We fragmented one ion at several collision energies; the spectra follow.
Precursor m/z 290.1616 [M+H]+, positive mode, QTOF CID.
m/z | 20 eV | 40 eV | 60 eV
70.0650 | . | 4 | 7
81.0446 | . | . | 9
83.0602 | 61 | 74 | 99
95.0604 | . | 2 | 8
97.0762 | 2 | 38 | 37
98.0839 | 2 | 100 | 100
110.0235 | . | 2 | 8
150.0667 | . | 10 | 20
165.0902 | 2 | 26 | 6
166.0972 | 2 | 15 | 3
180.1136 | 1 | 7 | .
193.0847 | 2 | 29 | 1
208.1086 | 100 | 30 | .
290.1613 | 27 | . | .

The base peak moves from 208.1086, C10H14N3O2+, at the lowest energy to 98.0839, C5H10N2+, at the highest.
Major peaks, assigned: 208.1086 C10H14N3O2+; 193.0847 C9H11N3O2+; 166.0972 C8H12N3O+; 150.0667 C7H8N3O+; 98.0839 C5H10N2+; 97.0762 C5H9N2+; 83.0602 C4H7N2+
What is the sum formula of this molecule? C14H19N5O2
Molecular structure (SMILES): N1(C(=O)c2cc(C)on2)CCN(C)C(c2nccn2C)C1
